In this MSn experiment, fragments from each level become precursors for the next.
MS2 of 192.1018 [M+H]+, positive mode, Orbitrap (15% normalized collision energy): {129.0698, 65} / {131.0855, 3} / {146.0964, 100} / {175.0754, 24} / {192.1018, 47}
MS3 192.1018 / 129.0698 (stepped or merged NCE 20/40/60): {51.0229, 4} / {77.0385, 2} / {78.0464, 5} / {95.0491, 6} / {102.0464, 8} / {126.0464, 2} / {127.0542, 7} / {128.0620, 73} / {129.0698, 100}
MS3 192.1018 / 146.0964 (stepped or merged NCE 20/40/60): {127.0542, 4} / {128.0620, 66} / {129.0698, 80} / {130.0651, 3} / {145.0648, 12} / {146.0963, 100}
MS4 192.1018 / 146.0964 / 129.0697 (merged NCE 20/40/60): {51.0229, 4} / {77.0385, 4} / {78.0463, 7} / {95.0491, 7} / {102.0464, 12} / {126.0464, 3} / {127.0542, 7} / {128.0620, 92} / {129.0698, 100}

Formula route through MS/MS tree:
C11H14NO2+, minus CH5NO2 gives C10H9+
C11H14NO2+, minus CH2O2 gives C10H12N+, minus H3N gives C10H9+
Deduce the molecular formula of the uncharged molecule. C11H13NO2
Annotated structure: NC1(C(=O)O)CCc2ccccc2C1
